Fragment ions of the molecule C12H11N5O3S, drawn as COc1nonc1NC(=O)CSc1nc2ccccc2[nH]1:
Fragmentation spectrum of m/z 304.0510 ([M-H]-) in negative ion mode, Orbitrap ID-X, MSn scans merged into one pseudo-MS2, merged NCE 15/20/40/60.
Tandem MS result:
189.0124 : 100, 161.0177 : 95, 117.0459 : 49, 57.9756 : 13, 148.0101 : 7, 41.0144 : 3, 134.0070 : 3
